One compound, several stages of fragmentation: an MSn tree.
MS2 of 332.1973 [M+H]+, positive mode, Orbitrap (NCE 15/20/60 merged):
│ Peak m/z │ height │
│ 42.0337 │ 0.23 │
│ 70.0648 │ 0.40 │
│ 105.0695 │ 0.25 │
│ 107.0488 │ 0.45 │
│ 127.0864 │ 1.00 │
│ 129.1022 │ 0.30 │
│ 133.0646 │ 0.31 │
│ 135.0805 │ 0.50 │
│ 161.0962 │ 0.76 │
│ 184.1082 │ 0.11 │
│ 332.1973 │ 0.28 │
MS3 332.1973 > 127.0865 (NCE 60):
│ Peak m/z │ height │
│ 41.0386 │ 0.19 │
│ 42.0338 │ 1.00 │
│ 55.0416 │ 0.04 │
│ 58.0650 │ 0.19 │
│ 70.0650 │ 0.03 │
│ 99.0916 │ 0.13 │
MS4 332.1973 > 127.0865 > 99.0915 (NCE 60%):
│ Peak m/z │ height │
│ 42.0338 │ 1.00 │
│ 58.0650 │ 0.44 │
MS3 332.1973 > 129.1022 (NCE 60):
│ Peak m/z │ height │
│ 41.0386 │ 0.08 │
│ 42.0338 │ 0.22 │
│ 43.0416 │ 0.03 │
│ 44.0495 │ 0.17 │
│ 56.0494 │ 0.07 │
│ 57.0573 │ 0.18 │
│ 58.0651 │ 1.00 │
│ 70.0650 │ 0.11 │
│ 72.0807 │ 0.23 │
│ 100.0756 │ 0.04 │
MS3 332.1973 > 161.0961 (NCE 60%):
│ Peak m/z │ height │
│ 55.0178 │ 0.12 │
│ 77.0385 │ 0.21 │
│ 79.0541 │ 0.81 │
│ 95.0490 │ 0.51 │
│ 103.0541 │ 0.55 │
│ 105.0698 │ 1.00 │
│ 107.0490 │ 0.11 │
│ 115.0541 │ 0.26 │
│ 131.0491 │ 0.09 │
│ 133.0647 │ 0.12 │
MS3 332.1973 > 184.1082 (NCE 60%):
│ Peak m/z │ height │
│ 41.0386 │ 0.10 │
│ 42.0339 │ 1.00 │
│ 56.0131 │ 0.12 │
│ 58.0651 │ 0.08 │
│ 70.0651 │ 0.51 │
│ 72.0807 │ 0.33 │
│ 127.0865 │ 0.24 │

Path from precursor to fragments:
C18H26N3O3+ -(C12H15NO2)-> C6H11N2O+ -(CO)-> C5H11N2+
C18H26N3O3+ -(C12H13NO2)-> C6H13N2O+
C18H26N3O3+ -(C7H13N3O2)-> C11H13O+
C18H26N3O3+ -(C10H12O)-> C8H14N3O2+
Question: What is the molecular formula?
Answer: C18H25N3O3
Question: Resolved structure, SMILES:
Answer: CCOc1ccc(C2CC2NC(=O)N2CC(=O)N(C)C(C)C2)cc1
